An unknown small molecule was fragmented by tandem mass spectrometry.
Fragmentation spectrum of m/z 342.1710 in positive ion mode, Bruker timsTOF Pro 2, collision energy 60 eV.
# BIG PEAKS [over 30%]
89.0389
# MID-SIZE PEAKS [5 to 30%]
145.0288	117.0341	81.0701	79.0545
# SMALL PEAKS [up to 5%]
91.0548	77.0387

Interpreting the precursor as [M+H]+ gives M = 342.1710 - 1.0073, i.e. 341.1637 Da.
Candidate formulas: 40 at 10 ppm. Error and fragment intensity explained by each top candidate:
C13H23N7O2S +1.0 ppm, 100%
C20H23NO4 +3.0 ppm, 100%
C18H20FN5O -4.3 ppm, 100%
Tie-break: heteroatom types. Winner C20H23NO4 (+3.0 ppm, RDBE 10); runner-up C13H23N7O2S needs more element kinds.
Product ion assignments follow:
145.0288 C9H5O2+, loss of C11H19NO2
117.0341 C8H5O+, loss of C12H19NO3
81.0701 C6H9+, loss of C14H15NO4
79.0545 C6H7+, loss of C14H17NO4
77.0387 C6H5+, loss of C14H19NO4; phenyl
Annotation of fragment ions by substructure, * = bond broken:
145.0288 *c1cc2ccccc2c(=O)o1
81.0701 *CC1(*)CCCC1
79.0545 *CC1(*)CCCC1
Output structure CC1(C)CN(C(=O)c2cc3ccccc3c(=O)o2)CC2(CCCC2)O1, formula C20H23NO4.
